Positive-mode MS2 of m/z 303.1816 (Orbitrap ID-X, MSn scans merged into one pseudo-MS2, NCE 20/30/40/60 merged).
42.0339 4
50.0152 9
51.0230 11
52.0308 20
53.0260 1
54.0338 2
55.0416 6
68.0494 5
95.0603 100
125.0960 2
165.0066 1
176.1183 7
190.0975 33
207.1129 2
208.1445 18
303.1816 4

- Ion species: [M+H]+
- What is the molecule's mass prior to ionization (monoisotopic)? 302.1743
- Formula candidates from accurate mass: C16H22N4O2 (+0.2 ppm), C8H24ClFN8O (-0.8 ppm), C16H30OS2 (+1.7 ppm), C13H26ClF3N2 (+2.2 ppm), C11H22F4N4O (+4.5 ppm); 10 CHNOPSFCl formulas within 5 ppm
- Neutral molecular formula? C16H22N4O2
- Top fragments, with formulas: 208.1445 C11H18N3O+, 190.0975 C10H12N3O+, 95.0603 C5H7N2+, 52.0308 C4H4+, 51.0230 C4H3+
- SMILES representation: c1ncccc1OCC1CC(OC)CN1Cc1ccnn1C
